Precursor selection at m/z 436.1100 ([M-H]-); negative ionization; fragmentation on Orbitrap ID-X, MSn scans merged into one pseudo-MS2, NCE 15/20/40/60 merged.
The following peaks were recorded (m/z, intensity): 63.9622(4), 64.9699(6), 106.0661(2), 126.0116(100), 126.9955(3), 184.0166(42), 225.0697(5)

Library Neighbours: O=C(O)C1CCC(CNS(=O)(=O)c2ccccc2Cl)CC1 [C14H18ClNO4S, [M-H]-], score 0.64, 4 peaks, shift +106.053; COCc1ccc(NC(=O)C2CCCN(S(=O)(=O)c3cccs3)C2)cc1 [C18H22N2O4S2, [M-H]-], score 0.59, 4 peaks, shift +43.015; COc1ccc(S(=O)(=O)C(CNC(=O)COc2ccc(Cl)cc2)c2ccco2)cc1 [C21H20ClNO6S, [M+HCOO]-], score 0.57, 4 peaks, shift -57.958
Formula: C20H24ClN3O4S
Fragments: 225.0697 C10H13N2O2S-; 184.0166 C8H7ClNO2-; 64.9699 HO2S-
Smiles: O=C(COc1ccc(Cl)cc1)NCCS(=O)(=O)N1CCN(c2ccccc2)CC1
